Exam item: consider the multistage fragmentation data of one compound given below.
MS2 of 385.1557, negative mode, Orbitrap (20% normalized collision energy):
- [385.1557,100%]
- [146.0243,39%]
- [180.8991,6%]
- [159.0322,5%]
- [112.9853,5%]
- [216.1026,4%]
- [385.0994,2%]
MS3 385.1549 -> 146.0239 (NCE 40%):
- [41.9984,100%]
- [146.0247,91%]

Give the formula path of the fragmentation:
C24H21N2O3- -(C16H17NO)-> C8H4NO2-
adduct: [M-H]-
formula: C24H22N2O3
smiles: CC(C)CC(C(=O)Nc1ccc2ccccc2c1)N1C(=O)c2ccccc2C1=O
